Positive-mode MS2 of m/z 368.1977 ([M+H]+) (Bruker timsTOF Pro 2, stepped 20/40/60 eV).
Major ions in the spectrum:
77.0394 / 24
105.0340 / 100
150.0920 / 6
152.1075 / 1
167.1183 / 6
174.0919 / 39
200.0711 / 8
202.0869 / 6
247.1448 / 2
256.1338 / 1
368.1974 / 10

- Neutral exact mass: 367.1896
- Precursor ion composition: C21H26N3O3+
- Which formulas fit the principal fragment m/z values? 202.0869 C12H12NO2+; 200.0711 C12H10NO2+; 174.0919 C11H12NO+; 167.1183 C9H15N2O+; 150.0920 C9H12NO+; 105.0340 C7H5O+; 77.0394 C6H5+
- Assignment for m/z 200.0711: C12H10NO2+
- Loss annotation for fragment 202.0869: C9H14N2O
- Informative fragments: 105.0340 = benzoyl, 77.0394 = phenyl
- Deduce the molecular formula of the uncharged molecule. C21H25N3O3
- Calc. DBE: 11
- What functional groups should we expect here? amide; benzene ring; pyrrolidine
- Structure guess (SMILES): O=C(c1ccccc1)N1CCCC1c1nc(C2CCOC3(CCC3)C2)no1
